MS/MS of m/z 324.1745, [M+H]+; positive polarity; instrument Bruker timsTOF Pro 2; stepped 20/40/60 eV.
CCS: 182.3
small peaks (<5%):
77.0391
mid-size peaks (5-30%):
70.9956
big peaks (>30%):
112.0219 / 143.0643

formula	C16H25N3O2S
smiles	CCOC1CC(NC(=O)N(C)Cc2csc(C)n2)C12CCC2
